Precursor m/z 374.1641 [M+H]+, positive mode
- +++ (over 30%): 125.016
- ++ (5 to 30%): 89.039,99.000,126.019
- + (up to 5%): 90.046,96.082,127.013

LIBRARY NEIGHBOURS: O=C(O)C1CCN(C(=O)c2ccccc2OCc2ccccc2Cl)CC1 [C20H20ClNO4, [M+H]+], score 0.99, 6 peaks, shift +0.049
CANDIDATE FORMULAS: C20H24ClN3O2 (+3.0 ppm), C13H26F3N5S2 (-3.6 ppm), C11H23F3N7O2P (-9.3 ppm); 73 CHNOPSFCl formulas within 10 ppm
FORMULA: C20H24ClN3O2
DIAGNOSTIC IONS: 125.016 = chlorobenzyl
SMILES: O=C(NCC1CCN(Cc2ccccc2Cl)CC1)c1cc(C2CC2)no1
INSTRUMENT: Bruker timsTOF Pro 2
COLLISION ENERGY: 60 eV
CCS: 195.6
